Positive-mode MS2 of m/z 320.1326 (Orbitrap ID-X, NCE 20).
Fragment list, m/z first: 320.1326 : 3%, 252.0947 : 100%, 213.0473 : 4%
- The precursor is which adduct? [M+H]+
- Monoisotopic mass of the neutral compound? 319.1245
- Candidate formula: C15H15F2N5O
- Detected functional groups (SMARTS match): amide, benzene ring, imidazole, pyrazole
- Report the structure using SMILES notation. CN(CCn1cccn1)C(=O)c1cccc2[nH]c(C(F)F)nc12
